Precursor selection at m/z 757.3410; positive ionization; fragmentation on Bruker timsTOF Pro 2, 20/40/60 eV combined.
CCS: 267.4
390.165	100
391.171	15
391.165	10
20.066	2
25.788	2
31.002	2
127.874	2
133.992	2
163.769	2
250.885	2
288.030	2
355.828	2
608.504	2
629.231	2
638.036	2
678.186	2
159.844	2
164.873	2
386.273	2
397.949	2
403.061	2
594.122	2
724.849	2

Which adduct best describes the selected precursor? [2M+Na]+
Mass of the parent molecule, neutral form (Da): 367.1757
Identify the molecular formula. C18H21N7O2
MS2 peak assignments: 390.165 C18H21N7NaO2+
